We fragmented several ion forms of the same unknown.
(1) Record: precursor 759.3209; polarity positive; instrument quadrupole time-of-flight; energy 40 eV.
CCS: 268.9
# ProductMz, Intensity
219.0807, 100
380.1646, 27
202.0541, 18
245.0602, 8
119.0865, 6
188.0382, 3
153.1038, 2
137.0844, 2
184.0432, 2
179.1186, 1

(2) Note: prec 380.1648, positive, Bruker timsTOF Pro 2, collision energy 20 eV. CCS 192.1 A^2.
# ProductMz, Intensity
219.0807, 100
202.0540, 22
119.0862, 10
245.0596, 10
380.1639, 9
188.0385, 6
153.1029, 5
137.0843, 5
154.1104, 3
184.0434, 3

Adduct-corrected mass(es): 379.1568 from 759.3209 as [2M+H]+; 379.1575 from 380.1648 as [M+H]+.
Candidate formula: C18H25N3O4S
Main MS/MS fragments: from the [M+H]+ precursor, 202.0540 C8H12NO3S+, 188.0385 C7H10NO3S+, 153.1029 C8H13N2O+, 137.0843 C8H11NO+, 119.0862 C9H11+
Assigned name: N2-[(3-ethylphenyl)methyl]-N8-methyl-5,5-dioxo-5lambda6-thia-2-azaspiro[3.4]octane-2,8-dicarboxamide
What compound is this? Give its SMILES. CCc1cccc(CNC(=O)N2CC3(C2)C(C(=O)NC)CCS3(=O)=O)c1
